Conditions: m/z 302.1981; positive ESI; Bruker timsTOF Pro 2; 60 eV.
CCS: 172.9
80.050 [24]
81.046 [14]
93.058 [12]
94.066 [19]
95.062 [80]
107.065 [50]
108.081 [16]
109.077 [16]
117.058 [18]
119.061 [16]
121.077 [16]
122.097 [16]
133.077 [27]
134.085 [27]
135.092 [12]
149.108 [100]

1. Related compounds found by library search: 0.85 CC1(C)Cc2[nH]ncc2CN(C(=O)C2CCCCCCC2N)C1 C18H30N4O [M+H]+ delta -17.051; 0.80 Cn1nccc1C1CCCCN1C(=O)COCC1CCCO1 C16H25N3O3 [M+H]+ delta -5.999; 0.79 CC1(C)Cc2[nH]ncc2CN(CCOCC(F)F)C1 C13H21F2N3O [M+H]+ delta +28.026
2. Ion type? [M+H]+
3. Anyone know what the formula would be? C16H23N5O
4. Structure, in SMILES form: CC(c1nc(C2CC2)no1)N1Cc2cn[nH]c2CC(C)(C)C1
5. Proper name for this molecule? 3-cyclopropyl-5-(1-{7,7-dimethyl-1H,4H,5H,6H,7H,8H-pyrazolo[4,3-c]azepin-5-yl}ethyl)-1,2,4-oxadiazole
